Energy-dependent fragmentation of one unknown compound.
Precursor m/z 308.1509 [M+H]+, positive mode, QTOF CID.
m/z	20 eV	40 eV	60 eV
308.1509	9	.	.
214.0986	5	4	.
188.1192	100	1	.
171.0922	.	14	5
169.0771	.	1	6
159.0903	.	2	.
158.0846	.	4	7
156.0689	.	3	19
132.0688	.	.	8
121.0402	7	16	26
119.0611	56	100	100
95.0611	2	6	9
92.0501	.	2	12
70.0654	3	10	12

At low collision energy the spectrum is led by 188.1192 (C11H14N3+); at high energy, 119.0611 (C7H7N2+) takes over.
Elemental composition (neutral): C17H17N5O. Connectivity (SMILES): O=C(Nc1ccncc1)N1CCCC1c1nc2ccccc2[nH]1.
